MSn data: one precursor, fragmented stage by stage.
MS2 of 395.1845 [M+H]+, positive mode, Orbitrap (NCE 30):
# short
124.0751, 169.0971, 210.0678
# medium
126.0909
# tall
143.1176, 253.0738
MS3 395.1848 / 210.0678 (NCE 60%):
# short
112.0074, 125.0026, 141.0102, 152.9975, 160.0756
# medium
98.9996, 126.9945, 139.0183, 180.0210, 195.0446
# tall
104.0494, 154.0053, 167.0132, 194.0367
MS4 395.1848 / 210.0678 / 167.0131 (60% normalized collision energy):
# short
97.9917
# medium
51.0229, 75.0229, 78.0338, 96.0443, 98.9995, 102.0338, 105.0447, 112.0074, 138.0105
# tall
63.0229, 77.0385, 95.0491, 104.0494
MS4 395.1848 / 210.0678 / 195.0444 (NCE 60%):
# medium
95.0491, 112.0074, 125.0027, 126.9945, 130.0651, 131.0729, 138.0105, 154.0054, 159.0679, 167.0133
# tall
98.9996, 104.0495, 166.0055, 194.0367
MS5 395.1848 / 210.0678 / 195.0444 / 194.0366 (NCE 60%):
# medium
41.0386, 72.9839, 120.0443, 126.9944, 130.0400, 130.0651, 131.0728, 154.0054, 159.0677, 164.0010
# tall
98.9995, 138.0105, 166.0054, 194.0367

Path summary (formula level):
C19H28ClN4O3+, minus C8H15N3O2 gives C11H13ClNO+, minus C3H7 gives C8H6ClNO+
C19H28ClN4O3+, minus C8H15N3O2 gives C11H13ClNO+, minus CH3 gives C10H10ClNO+, minus H gives C10H9ClNO+
formula: C19H27ClN4O3
name: 4-(carbamoylmethyl)-N-[1-(5-chloro-2-methoxyphenyl)pyrrolidin-3-yl]piperidine-1-carboxamide
smiles: C(=O)(NC1CCN(c2cc(Cl)ccc2OC)C1)N1CCC(CC(N)=O)CC1
